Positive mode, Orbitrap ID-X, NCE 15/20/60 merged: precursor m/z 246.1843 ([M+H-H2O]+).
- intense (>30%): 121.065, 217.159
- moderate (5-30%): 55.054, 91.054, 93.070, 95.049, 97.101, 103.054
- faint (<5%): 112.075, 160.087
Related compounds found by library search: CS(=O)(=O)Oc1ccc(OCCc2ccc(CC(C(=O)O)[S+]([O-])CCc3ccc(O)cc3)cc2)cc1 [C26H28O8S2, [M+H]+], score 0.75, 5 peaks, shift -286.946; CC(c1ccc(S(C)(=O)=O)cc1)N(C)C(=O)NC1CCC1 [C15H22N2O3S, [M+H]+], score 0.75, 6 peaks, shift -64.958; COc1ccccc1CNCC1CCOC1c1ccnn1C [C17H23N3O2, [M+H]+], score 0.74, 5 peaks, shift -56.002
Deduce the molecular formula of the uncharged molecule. C16H25NO2
Precursor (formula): C16H24NO+
Is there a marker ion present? 91.054 = benzyl/tropylium
Can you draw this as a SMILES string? NCCC(O)c1cccc(OCC2CCCCC2)c1
Can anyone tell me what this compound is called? Emixustat
